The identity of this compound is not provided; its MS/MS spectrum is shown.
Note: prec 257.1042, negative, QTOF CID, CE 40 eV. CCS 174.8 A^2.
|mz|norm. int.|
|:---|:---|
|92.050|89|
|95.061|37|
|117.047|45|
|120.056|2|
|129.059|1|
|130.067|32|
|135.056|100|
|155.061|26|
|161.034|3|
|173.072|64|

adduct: [M-H]-
formula: C13H14N4O2
name: N-(4-carbamoylphenyl)-4,5-dimethyl-1H-pyrazole-3-carboxamide
smiles: c1(C(N)=O)ccc(NC(=O)c2n[nH]c(C)c2C)cc1
